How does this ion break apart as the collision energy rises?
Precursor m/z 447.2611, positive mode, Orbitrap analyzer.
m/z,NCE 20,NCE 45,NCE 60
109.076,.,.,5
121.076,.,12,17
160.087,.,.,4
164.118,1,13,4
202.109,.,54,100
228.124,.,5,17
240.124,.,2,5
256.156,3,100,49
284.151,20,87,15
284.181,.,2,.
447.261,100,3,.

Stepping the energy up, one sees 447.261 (C24H31N8O+) lose its lead to 202.109 (C10H12N5+).
Question: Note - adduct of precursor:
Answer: [M+H]+
Question: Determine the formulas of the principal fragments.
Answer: 284.151 C15H18N5O+, 256.156 C14H18N5+, 228.124 C12H14N5+, 202.109 C10H12N5+, 164.118 C9H14N3+, 121.076 C7H9N2+
Question: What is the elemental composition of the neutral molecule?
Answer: C24H30N8O
Question: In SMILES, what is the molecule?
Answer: Cc1cc(C)n(-c2ccnc(N3CCC(C(=O)N4CCN(c5ccccn5)CC4)CC3)n2)n1
